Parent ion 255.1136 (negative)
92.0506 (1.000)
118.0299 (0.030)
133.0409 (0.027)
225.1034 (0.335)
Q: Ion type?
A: [M-H]-
Q: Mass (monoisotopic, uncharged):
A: 256.1212
Q: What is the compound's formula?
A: C15H16N2O2
Q: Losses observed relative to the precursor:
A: CH2O (formaldehyde) to 225.1034
Q: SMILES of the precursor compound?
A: c1ncccc1CC(=O)NC(CO)c1ccccc1
Q: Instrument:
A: Orbitrap ID-X, MSn scans merged into one pseudo-MS2
Q: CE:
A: stepped or merged NCE 15/20/40/60
